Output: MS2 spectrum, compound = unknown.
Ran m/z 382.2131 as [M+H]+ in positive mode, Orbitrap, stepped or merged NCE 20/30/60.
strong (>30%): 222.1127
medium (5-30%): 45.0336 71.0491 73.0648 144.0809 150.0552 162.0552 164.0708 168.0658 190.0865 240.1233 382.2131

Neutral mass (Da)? 381.2052. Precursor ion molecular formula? C22H28N3O3+. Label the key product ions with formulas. 222.1127 C12H16NO3+, 190.0865 C11H12NO2+, 164.0708 C9H10NO2+, 162.0552 C9H8NO2+, 150.0552 C8H8NO2+, 144.0809 C10H10N+, 73.0648 C4H9O+, 45.0336 C2H5O+. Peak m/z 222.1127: C12H16NO3+. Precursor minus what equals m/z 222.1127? C10H12N2. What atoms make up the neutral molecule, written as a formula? C22H27N3O3. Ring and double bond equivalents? 11. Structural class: Indoles. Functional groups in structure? amide; methoxy; benzene ring; pyridine; indole. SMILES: c1ccc2c(CCNC(=O)c3c(C)cc(C)n(CCCOC)c3=O)c[nH]c2c1.
